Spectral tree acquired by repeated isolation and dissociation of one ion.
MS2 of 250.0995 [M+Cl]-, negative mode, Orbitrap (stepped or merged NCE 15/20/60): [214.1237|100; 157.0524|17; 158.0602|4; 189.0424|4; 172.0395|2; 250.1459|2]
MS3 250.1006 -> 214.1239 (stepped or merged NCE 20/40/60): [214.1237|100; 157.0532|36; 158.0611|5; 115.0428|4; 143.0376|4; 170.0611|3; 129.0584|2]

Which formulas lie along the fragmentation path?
C14H17ClNO- -(ClH)-> C14H16NO-
Suggest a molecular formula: C14H17NO
Enter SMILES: CCCCCc1cc(=O)c2ccccc2[nH]1
What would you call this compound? 2-Pentyl-1H-quinolin-4-one
